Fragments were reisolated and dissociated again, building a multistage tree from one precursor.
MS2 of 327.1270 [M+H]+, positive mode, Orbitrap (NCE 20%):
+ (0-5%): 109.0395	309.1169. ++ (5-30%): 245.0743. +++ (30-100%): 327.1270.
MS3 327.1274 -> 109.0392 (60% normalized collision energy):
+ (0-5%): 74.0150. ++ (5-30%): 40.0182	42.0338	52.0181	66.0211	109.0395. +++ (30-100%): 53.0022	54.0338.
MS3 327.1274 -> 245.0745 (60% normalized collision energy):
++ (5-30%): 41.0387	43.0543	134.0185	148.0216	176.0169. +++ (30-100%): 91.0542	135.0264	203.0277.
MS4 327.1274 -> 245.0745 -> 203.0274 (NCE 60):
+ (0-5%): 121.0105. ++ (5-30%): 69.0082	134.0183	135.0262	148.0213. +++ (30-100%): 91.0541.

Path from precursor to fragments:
C17H19N4OS+ -(C12H14N2S)-> C5H5N2O+
C17H19N4OS+ -(C4H6N2)-> C13H13N2OS+ -(C3H6)-> C10H7N2OS+
Question: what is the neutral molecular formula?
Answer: C17H18N4OS
Question: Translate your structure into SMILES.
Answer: CC(C)c1ccc(-c2csc(NC(=O)c3ccnn3C)n2)cc1
